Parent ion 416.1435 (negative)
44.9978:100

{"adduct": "[M+HCOO]-", "candidate_formulas": "C14H25Cl2F2N5 (-0.6 ppm), C17H20F3N3O3 (-1.0 ppm), C17H23ClF5N (+3.7 ppm), C12H24ClF2N7S (-4.7 ppm); 43 CHNOPSFCl formulas within 5 ppm", "formula": "C17H20F3N3O3", "smiles": "NC(=O)CN1CCN(C(=O)C2CC2c2ccc(OC(F)(F)F)cc2)CC1", "instrument": "Orbitrap ID-X", "collision_energy": "merged NCE 15/20/60"}
